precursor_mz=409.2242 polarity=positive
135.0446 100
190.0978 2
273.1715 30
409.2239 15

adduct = [M+H]+
formula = C23H28N4O3
precursor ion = C23H29N4O3+
fragments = 273.1715 C15H21N4O+, 135.0446 C8H7O2+
diagnostic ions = 135.0446 = methylenedioxybenzyl or methoxybenzoyl
smiles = O=C(C1CCN(c2ncccn2)CC1)N(Cc1ccc2c(c1)OCO2)C1CCCC1
instrument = Bruker timsTOF Pro 2
collision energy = 20 eV
ccs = 190.0
